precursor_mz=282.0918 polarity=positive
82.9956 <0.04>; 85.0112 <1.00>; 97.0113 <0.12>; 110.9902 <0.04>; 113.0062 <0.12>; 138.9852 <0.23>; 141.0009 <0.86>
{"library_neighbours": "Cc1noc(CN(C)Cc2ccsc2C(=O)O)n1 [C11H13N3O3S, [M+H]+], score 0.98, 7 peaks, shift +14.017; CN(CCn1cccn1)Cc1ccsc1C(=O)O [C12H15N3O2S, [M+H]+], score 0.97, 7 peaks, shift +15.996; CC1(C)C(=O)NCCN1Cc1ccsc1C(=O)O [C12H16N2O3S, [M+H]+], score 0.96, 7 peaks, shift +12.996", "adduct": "[M+H]+", "candidate_formulas": "C9H16FN3O4S (-0.1 ppm), C20H11NO (+1.6 ppm), C10H20NO4PS (-1.9 ppm), C12H15N3O3S (+4.0 ppm); 33 CHNOPSFCl formulas within 10 ppm", "formula": "C12H15N3O3S", "rdbe": "7", "groups": "carboxylic acid; tertiary amine; thiophene", "smiles": "Cc1noc(C(C)N(C)Cc2ccsc2C(=O)O)n1", "instrument": "Bruker timsTOF Pro 2", "collision_energy": "60 eV", "ccs": "160.1"}
